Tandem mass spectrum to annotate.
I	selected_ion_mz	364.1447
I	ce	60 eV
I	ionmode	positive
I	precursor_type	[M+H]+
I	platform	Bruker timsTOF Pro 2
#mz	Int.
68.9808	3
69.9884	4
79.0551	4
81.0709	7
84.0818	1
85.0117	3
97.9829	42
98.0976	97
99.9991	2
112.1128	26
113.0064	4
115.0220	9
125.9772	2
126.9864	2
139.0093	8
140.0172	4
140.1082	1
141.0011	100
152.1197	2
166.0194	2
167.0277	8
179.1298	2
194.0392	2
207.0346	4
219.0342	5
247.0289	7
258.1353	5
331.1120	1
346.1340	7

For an [M+H]+ ion, the uncharged species has mass 364.1447 - 1.0073 = 363.1374 Da.
The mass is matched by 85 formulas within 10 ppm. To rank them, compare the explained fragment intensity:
C14H26N3O4PS -2.0 ppm, 100%
C16H21N5O3S +2.5 ppm, 100%
C15H26ClN3O3S -2.5 ppm, 100%
Fragment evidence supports C16H21N5O3S and C14H26N3O4PS equally; accepted formula C16H21N5O3S at +2.5 ppm with RDBE 9.
The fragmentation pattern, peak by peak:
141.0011 C6H5O2S+, loss of C10H17N5O
115.0220 C5H7OS+, loss of C11H15N5O2
112.1128 C7H14N+, loss of C9H8N4O3S
98.0976 C6H12N+, loss of C10H10N4O3S
81.0709 C6H9+, loss of C10H13N5O3S
Interpreted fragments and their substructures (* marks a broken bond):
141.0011 *C(=O)c1cc(OC)cs1
115.0220 *c1cc(OC)cs1
98.0976 *N1CCCCCC1
81.0709 *CCCCCC*
Candidate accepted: c1(C(=O)Nc2ncn(CC(=O)N3CCCCCC3)n2)cc(OC)cs1, C16H21N5O3S.
